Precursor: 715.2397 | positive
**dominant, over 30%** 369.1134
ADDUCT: [2M+Na]+
FORMULA: C17H16F2N4O2
INSTRUMENT: Bruker timsTOF Pro 2
COLLISION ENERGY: 60 eV
CCS: 250.5
